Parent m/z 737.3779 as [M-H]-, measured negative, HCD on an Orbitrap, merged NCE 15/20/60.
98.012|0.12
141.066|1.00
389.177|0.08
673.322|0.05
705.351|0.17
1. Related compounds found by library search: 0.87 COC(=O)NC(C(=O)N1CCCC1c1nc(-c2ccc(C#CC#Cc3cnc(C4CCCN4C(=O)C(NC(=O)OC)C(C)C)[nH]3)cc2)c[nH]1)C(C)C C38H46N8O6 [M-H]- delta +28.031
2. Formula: C40H50N8O6
3. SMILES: COC(=O)NC(C(=O)N1CCCC1c1ncc(-c2ccc(-c3ccc(-c4cnc(C5CCCN5C(=O)C(NC(=O)OC)C(C)C)[nH]4)cc3)cc2)[nH]1)C(C)C
4. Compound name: Daclatasvir
